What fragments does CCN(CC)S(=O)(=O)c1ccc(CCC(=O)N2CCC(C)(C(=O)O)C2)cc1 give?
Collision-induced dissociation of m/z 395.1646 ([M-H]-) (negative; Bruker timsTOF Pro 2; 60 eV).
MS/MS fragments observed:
s, over 30%: m/z 103.055 [C8H7-],119.050 [C8H7O-],128.071 [C6H10NO2-],167.017 [C8H7O2S-]
m, 5 to 30%: m/z 136.043 [C4H10NO2S-],139.994 [C6H4O2S-],141.011,167.094
w, up to 5%: m/z 130.043 [C9H6O-],135.066,166.009 [C8H6O2S-],194.005
Collision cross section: 186.1
